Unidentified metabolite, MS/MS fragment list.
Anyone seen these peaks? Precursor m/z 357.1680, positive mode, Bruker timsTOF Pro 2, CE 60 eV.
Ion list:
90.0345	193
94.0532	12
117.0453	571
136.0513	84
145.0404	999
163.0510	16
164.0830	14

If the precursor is [M+H]+, then M = 357.1680 - 1.0073 = 356.1607 Da.
67 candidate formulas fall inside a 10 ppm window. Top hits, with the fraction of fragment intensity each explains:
C14H21FN6O4 -0.3 ppm, 100%
C15H25N4O4P -1.7 ppm, 100%
C17H20N6O3 +2.9 ppm, 100%
Parsimony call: C17H20N6O3 (+2.9 ppm, RDBE 11) beats C14H21FN6O4, which covers the fragments equally but needs more heteroatom kinds.
Here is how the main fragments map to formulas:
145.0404 C8H5N2O+, loss of C9H16N4O2
136.0513 C6H6N3O+, loss of C11H15N3O2
117.0453 C7H5N2+, loss of C10H16N4O3
90.0345 C6H4N+, loss of C11H17N5O3
Rough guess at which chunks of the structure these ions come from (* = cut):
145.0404 *C(=O)c1cn2ccccc2n1
136.0513 *CC(*)c1n[nH]c(=O)n1CC
117.0453 *c1cn2ccccc2n1
Formula C17H20N6O3 - structure CCn1c(C2CC(OC)CN2C(=O)c2cn3ccccc3n2)n[nH]c1=O.
